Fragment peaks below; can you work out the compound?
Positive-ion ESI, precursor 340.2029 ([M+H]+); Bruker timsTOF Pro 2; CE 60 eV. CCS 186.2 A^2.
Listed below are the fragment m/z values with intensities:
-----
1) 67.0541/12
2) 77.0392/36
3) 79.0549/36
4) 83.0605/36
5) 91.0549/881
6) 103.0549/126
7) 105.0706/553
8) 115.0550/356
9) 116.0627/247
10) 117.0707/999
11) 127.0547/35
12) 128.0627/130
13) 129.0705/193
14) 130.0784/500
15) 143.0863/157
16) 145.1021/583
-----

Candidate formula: C20H25N3O2. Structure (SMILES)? O=C(CCCc1nc(C2CC2)no1)NC1CCCCc2ccccc21.
